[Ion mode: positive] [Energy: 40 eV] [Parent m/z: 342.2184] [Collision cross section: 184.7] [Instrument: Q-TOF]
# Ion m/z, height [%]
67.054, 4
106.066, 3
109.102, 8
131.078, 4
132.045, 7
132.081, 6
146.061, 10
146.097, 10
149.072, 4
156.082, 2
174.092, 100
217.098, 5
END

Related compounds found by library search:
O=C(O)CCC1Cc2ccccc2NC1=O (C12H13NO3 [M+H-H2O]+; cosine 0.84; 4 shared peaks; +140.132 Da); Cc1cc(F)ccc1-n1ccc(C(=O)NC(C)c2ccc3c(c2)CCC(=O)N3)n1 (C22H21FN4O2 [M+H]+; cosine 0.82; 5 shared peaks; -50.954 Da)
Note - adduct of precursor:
[M+H]+
Empirical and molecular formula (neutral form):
C20H27N3O2
Assigned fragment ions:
174.092 C11H12NO+; 146.097 C10H12N+; 146.061 C9H8NO+
Determine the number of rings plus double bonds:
9
Molecular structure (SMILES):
O=C(NCCC1=CCCCC1)NCc1cccc(NC(=O)C2CC2)c1
